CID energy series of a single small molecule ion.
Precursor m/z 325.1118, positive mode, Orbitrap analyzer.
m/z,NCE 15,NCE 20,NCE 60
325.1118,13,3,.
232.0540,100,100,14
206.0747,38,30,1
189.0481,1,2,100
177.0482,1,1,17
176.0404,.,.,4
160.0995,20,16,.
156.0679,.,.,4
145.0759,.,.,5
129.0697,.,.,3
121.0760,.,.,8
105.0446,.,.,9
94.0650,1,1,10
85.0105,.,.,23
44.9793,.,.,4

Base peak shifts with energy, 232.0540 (C11H10N3OS+) first, then 189.0481 (C10H9N2S+) at the top of the ramp.
Adduct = [M+H]+
Fragments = 232.0540 C11H10N3OS+; 206.0747 C10H12N3S+; 189.0481 C10H9N2S+; 177.0482 C9H9N2S+
Formula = C17H16N4OS
Smiles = O=C(NCCc1csc(-c2ccccn2)n1)Nc1ccccc1
